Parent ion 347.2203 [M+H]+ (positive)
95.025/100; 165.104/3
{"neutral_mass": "346.2117", "candidate_formulas": "C16H30F4O3 (-0.2 ppm), C12H29F3N6S (+1.1 ppm), C17H26N6O2 (+3.8 ppm), C16H30N2O6 (+7.6 ppm); 26 CHNOPSFCl formulas within 10 ppm", "formula": "C17H26N6O2", "groups": "amide, methoxy, pyrrolidine, pyrazole", "smiles": "CCC(CC)n1ccc(C(=O)N2CC(OC)CC2c2nncn2C)n1", "instrument": "Bruker timsTOF Pro 2", "collision_energy": "60 eV"}
